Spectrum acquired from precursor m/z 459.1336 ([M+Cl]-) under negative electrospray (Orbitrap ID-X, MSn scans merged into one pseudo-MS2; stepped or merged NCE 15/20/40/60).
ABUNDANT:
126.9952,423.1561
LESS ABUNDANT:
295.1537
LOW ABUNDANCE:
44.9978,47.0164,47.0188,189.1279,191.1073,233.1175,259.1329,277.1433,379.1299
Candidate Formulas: C22H29ClO6 (-2.5 ppm), C17H25FN8S2 (+3.4 ppm), C15H27F2N6O2PS (+4.7 ppm), C18H33ClN2O3S2 (+4.9 ppm); 97 CHNOPSFCl formulas within 5 ppm
Formula: C22H29ClO6
Fragments: 423.1561 C22H28ClO6-; 295.1537 C16H23O5-; 259.1329 C16H19O3-; 126.9952 C6H4ClO-
Class: Lipids and lipid-like molecules > Fatty Acyls > Eicosanoids
Name: cloprostenol
Smiles: C(Oc1cccc(Cl)c1)C(O)C=CC1C(O)CC(O)C1CC=CCCCC(=O)O
